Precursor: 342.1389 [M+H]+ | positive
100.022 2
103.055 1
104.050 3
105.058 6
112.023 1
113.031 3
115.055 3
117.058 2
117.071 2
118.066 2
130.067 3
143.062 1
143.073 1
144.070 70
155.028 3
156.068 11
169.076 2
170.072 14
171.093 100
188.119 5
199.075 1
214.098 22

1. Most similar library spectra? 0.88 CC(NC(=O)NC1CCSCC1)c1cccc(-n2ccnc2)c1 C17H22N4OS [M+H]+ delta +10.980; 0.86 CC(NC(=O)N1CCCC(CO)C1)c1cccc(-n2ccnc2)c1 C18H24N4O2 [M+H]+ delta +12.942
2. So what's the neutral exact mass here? 341.1310
3. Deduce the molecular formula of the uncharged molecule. C17H19N5OS
4. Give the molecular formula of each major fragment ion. 214.098 C12H12N3O+; 171.093 C11H11N2+; 144.070 C9H8N2+
5. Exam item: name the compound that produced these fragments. 1-{1-[3-(1H-imidazol-1-yl)phenyl]ethyl}-3-[(2-methyl-1,3-thiazol-5-yl)methyl]urea
6. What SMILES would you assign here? Cc1ncc(CNC(=O)NC(C)c2cccc(-n3ccnc3)c2)s1
7. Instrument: Bruker timsTOF Pro 2
8. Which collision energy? 60 eV
9. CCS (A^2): 174.0
